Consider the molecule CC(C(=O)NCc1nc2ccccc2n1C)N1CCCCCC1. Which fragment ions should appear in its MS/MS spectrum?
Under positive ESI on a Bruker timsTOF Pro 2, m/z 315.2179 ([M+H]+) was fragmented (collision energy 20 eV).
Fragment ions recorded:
#m/z	norm. int. (%)	annotation
126.128	100.0	C8H16N+
160.087	20.9	C9H10N3+
216.114	18.8	C12H14N3O+
315.219	90.4	C18H27N4O+
Collision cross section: 179.4
